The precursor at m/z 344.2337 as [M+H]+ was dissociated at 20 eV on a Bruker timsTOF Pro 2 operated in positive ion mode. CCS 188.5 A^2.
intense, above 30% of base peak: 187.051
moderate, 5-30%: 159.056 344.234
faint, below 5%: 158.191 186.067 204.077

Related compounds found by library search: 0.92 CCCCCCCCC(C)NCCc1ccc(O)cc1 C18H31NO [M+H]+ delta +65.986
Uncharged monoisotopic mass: 343.2260
Give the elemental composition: C20H29N3O2
Precursor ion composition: C20H30N3O2+
Any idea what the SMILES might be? CC(C)CCC(NC(=O)Cn1ncc2ccccc2c1=O)C(C)(C)C
